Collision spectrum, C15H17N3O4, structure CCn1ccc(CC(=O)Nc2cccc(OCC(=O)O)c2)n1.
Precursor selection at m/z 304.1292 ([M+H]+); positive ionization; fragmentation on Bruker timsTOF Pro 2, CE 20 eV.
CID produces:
m/z, intensidad
81.0454, 3
109.0766, 100
122.0604, 4
137.0712, 49
167.0816, 4
168.0662, 4
286.1190, 7
304.1294, 24
Collision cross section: 174.2
